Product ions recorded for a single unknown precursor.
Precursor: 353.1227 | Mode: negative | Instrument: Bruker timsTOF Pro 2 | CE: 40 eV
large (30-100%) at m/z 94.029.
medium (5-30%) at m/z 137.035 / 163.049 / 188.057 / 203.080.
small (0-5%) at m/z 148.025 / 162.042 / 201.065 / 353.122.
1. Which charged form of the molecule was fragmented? [M-H]-
2. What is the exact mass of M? 354.1304
3. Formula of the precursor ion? C16H16F3N4O2-
4. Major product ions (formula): 203.080 C9H10F3N2-; 188.057 C8H7F3N2-; 163.049 C6H6F3N2-; 148.025 C5H3F3N2-; 137.035 C6H5N2O2-; 94.029 C5H4NO-
5. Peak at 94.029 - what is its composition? C5H4NO-
6. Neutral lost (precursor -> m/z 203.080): C7H6N2O2
7. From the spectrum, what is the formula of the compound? C16H17F3N4O2
8. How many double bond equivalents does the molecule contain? 9
9. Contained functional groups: amide; pyridine; piperidine; imidazole; trifluoromethyl
10. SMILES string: Cn1cc(C(F)(F)F)nc1C1CCCN(C(=O)c2cccc(=O)[nH]2)C1
